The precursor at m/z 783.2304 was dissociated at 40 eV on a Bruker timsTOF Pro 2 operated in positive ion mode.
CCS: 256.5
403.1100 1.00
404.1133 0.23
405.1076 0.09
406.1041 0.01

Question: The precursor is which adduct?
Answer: [2M+Na]+
Question: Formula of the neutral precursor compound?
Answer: C18H21FN2O4S
